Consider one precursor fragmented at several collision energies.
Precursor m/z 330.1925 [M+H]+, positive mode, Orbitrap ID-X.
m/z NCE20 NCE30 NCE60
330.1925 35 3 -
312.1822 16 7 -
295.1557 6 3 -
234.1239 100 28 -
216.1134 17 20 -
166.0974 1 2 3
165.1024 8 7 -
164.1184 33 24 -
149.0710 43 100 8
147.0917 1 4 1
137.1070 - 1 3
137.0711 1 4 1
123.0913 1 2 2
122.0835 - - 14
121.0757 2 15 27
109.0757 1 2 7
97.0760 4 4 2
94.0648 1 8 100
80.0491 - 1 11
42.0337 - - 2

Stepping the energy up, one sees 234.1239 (C12H16N3O2+) lose its lead to 94.0648 (C6H8N+).
Question: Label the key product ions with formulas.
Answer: 312.1822 C17H22N5O+; 234.1239 C12H16N3O2+; 216.1134 C12H14N3O+; 164.1184 C9H14N3+; 149.0710 C8H9N2O+; 122.0835 C7H10N2+; 121.0757 C7H9N2+; 94.0648 C6H8N+
Question: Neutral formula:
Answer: C17H23N5O2
Question: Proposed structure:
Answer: Cc1c(C2OCCC2NC(=O)c2ccnc(N(C)C)c2)cnn1C
